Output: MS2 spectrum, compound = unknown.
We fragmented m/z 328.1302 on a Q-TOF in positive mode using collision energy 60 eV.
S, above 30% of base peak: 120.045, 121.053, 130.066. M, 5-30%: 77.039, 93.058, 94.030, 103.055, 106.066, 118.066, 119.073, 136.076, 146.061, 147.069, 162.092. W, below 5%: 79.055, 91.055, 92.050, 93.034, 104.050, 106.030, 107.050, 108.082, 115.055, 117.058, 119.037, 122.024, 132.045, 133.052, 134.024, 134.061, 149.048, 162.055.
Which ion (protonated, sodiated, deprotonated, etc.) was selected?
[M+H]+
Give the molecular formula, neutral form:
C17H17N3O4
Tentative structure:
COc1ccccc1N1CCC(NC(=O)c2cc[nH]c(=O)c2)C1=O
